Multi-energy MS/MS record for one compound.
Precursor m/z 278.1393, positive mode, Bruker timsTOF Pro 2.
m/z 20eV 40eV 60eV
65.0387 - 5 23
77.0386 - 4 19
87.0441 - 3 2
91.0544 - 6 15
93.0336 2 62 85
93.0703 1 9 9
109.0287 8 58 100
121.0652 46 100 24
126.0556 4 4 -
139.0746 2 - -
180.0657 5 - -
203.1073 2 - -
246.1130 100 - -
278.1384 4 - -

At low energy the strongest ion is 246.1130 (C14H16NO3+), but at high energy 109.0287 (C6H5O2+) outgrows it.
Fragmented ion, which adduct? [M+H]+. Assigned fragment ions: 246.1130 C14H16NO3+; 121.0652 C8H9O+; 109.0287 C6H5O2+; 93.0336 C6H5O+; 91.0544 C7H7+; 77.0386 C6H5+; 65.0387 C5H5+. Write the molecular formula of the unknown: C15H19NO4. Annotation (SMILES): COC(=O)C1C2CCC(C2)C1NC(=O)c1ccc(C)o1. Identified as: methyl 3-(5-methylfuran-2-amido)bicyclo[2.2.1]heptane-2-carboxylate.
